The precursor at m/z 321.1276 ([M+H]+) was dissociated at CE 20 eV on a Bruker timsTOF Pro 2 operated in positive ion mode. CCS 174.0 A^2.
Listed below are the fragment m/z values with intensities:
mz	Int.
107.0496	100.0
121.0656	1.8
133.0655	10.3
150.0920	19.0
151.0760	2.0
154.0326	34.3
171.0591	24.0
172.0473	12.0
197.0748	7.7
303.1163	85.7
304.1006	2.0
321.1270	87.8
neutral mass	320.1195
candidate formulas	C16H20N2O3S (+2.7 ppm), C15H22ClFO4 (+3.9 ppm), C17H21O4P (+8.1 ppm); 56 CHNOPSFCl formulas within 10 ppm
formula	C16H20N2O3S
neutral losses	H2O (water) to 303.1163
smiles	c1sc(C(C)C)nc1C(=O)NC(CO)Cc1ccc(O)cc1
